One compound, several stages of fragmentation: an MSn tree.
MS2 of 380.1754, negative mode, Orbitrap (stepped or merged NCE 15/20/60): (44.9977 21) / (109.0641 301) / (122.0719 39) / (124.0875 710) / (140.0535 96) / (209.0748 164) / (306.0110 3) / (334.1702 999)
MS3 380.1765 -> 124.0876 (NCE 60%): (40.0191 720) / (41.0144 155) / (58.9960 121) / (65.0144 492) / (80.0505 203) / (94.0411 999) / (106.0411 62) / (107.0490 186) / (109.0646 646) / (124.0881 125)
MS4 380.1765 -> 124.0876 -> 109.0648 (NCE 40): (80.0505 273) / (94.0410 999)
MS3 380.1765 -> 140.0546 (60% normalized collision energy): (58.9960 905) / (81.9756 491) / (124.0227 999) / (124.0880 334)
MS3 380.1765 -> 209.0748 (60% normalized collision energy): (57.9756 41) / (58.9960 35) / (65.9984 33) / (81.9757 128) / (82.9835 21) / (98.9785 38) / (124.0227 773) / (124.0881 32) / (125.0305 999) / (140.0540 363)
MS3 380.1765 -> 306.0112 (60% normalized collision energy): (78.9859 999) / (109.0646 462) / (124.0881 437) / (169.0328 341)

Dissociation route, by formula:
C17H26N5O3S- -(C11H16N2O3S)-> C6H10N3- -(CH3)-> C5H7N3-
C17H26N5O3S- -(C10H16N4O3)-> C7H10NS-
C17H26N5O3S- -(C7H13N3O2)-> C10H13N2OS-
What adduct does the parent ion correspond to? [M+HCOO]-. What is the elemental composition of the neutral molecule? C16H25N5OS. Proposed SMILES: CCc1cc(NC(=O)NC(C)c2nc(C(C)(C)C)cs2)n(C)n1.
